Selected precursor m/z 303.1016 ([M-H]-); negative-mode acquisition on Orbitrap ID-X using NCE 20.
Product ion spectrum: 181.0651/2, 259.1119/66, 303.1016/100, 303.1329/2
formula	C20H16O3
fragments	259.1119 C19H15O-
rdbe	13
smiles	O=c1oc2c(c(O)c1Cc1ccccc1)-c1ccccc1CC2
